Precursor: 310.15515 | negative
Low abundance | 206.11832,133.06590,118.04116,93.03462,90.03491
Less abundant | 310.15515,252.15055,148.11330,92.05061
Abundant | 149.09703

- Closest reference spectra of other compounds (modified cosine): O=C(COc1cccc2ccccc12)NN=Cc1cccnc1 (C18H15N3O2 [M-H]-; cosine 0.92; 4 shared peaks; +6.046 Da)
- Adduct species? [M-H]-
- Monoisotopic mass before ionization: 311.1634
- Anyone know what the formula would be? C18H21N3O2
- Identify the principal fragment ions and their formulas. 252.15055 C16H18N3-, 149.09703 C10H13O-, 148.11330 C10H14N-
- Key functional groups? amide; benzene ring; pyridine
- Connectivity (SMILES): CC(C)(C)c1ccccc1OCC(=O)NN=Cc1ccncc1
- Instrument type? Orbitrap ID-X, MSn scans merged into one pseudo-MS2
- CE: stepped or merged NCE 20/30/40/60
